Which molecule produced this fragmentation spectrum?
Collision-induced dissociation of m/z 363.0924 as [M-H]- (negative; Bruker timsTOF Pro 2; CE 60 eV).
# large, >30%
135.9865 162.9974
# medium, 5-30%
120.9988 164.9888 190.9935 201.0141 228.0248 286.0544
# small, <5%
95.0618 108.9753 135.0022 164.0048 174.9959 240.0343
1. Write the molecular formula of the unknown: C19H16N4O2S
2. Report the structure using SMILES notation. Cc1cc(C(=O)Nc2nc3ccc(Oc4ccccc4)cc3s2)n(C)n1
